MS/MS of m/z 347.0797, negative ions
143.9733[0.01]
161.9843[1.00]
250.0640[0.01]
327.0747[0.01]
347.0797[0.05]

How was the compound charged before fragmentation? [M-H]-
What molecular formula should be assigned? C13H15F3N4O2S
Assign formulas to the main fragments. 161.9843 C2H3F3NO2S-
What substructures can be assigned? sulfonamide, benzene ring, imidazole, trifluoromethyl
Suggested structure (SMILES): n1c(CNS(=O)(=O)NCC(F)(F)F)n(C2CC2)c2ccccc12
MS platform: Bruker timsTOF Pro 2
Collision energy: 20 eV
CCS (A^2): 190.6
